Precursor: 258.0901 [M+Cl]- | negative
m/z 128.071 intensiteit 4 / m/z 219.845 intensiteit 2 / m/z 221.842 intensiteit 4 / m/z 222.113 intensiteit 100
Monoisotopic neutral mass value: 223.1208
Formulas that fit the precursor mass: C10H19F2NS (+0.3 ppm), C12H17NO3 (-0.6 ppm), C7H18ClN5O (+3.2 ppm), C6H18N5O2P (+4.0 ppm)
Which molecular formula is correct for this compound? C12H17NO3
Annotate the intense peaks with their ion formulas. 222.113 C12H16NO3-, 128.071 C6H10NO2-
Best-matching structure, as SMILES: C(=O)(NC1(C(=O)O)CCCC1)C1CC=CC1
Which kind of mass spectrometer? Orbitrap ID-X
Which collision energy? 20% (normalized)
